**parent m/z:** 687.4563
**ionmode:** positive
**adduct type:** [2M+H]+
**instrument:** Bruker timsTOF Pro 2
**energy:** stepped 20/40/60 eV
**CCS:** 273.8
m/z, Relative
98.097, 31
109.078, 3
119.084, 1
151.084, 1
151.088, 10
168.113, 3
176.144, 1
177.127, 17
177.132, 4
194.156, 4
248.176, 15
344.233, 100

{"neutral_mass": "343.2260", "formula": "C20H29N3O2", "fragments": "344.233 C20H30N3O2+, 248.176 C14H22N3O+, 177.127 C12H17O+, 151.088 C8H11N2O+, 98.097 C6H12N+", "rdbe": "8", "smiles": "c1c(CCC(=O)N2CCC(C)CC2c2ccc(CC)o2)c(C)nn1C"}
